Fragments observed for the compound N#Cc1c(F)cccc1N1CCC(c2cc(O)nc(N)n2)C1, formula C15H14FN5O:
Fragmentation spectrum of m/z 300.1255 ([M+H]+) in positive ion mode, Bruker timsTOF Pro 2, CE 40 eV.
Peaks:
strong (>30%): 110.061 152.083 [C7H10N3O+]
medium (5-30%): 82.066 109.077 135.056 [C7H7N2O+] 149.052 [C8H6FN2+] 198.072 213.083 224.052 239.063 [C14H8FN2O+] 241.078 [C14H10FN2O+] 298.112
CCS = 162.1
